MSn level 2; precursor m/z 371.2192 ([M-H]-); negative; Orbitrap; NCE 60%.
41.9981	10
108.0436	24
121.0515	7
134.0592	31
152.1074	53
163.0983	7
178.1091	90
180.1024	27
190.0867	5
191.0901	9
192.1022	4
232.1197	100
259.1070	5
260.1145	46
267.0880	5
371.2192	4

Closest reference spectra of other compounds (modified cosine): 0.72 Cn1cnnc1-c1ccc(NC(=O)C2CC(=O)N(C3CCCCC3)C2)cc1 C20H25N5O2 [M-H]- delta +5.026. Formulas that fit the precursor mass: C16H32ClF3N4 (-0.8 ppm), C19H28N6O2 (-2.4 ppm), C21H31F3O2 (-3.1 ppm), C14H31F3N6S (-4.9 ppm); 23 CHNOPSFCl formulas within 5 ppm. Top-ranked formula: C19H28N6O2. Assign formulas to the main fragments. 260.1145 C12H14N5O2-, 232.1197 C11H14N5O-, 178.1091 C8H12N5-, 152.1074 C9H14NO-, 134.0592 C6H6N4-. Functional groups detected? amide, lactam, secondary amine, piperazine, pyrimidine. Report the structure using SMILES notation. O=C(Nc1cnc(N2CCNCC2)nc1)C1CC(=O)N(C2CCCCC2)C1. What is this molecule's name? 1-cyclohexyl-5-oxo-N-[2-(piperazin-1-yl)pyrimidin-5-yl]pyrrolidine-3-carboxamide.
